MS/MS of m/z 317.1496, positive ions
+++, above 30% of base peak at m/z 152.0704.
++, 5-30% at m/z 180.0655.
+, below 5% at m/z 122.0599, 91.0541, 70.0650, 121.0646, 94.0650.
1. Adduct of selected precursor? [M+H]+
2. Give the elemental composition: C17H20N2O4
3. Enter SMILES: COc1ccccc1CNC(=O)Cn1cc(OC)c(=O)cc1C
4. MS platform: Orbitrap ID-X
5. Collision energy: 60% (normalized)
